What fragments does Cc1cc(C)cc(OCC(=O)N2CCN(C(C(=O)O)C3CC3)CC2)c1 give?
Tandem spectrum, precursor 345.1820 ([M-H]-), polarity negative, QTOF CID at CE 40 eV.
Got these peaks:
96.081=0.03 121.066=1.00 161.061=0.17 183.114=0.15 189.141=0.03
